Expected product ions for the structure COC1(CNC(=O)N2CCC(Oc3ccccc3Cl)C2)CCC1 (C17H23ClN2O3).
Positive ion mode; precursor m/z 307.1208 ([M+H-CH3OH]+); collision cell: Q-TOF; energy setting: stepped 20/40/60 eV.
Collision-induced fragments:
m/z 68.0498 relInt 91 annotation C4H6N+ / m/z 111.0002 relInt 124 annotation C6H4Cl+ / m/z 125.0167 relInt 340 annotation C7H6Cl+ / m/z 131.0479 relInt 92 annotation C9H7O+ / m/z 145.0670 relInt 100 annotation C10H9O+ / m/z 146.0717 relInt 275 / m/z 153.0099 relInt 384 annotation C8H6ClO+ / m/z 195.0194 relInt 106 / m/z 196.0147 relInt 169 / m/z 204.0998 relInt 310 / m/z 224.0475 relInt 679 annotation C11H11ClNO2+ / m/z 307.1214 relInt 999 annotation C16H20ClN2O2+
CCS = 167.7
